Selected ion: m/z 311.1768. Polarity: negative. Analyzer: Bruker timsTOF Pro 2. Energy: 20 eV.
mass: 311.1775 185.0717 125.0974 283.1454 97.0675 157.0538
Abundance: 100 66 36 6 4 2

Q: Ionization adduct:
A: [M-H]-
Q: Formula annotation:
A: C19H24N2O2
Q: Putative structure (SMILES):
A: O=c1[nH]cc(CNCC2(C3(O)CCC3)CCC2)c2ccccc12
